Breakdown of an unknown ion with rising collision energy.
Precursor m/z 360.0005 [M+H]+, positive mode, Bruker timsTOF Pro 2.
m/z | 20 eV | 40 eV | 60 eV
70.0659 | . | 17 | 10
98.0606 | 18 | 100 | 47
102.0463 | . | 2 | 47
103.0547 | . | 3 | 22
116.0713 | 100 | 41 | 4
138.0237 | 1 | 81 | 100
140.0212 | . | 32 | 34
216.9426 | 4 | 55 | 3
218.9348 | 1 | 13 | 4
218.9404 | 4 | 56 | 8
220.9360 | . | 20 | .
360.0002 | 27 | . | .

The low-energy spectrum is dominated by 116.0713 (C5H10NO2+), the high-energy spectrum by 138.0237 (C8H7Cl+).
{"fragments": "216.9426 C8H7BrCl+, 138.0237 C8H7Cl+, 116.0713 C5H10NO2+, 103.0547 C8H7+, 102.0463 C8H6+, 98.0606 C5H8NO+, 70.0659 C4H8N+", "formula": "C14H15BrClNO3", "smiles": "O=C(O)C1CCN(C(=O)CCc2cc(Cl)ccc2Br)C1", "name": "1-[3-(2-bromo-5-chlorophenyl)propanoyl]pyrrolidine-3-carboxylic acid"}
